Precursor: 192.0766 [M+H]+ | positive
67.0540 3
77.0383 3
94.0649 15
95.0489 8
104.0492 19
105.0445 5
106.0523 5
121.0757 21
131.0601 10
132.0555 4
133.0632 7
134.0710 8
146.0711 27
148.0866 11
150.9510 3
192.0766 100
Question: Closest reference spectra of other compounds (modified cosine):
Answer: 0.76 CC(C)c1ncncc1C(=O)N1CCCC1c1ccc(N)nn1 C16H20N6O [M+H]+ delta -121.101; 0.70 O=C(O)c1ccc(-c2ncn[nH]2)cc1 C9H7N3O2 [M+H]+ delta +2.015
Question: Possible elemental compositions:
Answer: C9H9N3O2 (-0.8 ppm)
Question: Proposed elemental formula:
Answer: C9H9N3O2
Question: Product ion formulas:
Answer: 148.0866 C8H10N3+, 146.0711 C8H8N3+, 131.0601 C8H7N2+
Question: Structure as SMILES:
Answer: Cc1cnc2nn(CC(=O)O)cc2c1
Question: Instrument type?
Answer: Orbitrap ID-X
Question: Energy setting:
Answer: stepped or merged NCE 20/45/60
